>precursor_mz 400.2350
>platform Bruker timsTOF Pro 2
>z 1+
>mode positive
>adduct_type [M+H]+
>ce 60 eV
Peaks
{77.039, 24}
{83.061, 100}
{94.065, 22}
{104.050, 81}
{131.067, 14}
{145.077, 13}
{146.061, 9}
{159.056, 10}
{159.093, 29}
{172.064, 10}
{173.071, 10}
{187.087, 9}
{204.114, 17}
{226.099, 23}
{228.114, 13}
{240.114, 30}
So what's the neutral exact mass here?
399.2270
Elemental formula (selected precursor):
C21H30N5O3+
Proposed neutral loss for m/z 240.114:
C7H16N2O2
What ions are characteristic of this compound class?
77.039 = phenyl
Determine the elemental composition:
C21H29N5O3
Output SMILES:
C1CCCC(NC(=O)NCCC(=O)Nc2c(C)n(C)n(-c3ccccc3)c2=O)C1
What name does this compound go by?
3-[(cyclohexylcarbamoyl)amino]-N-(1,5-dimethyl-3-oxo-2-phenyl-2,3-dihydro-1H-pyrazol-4-yl)propanamide
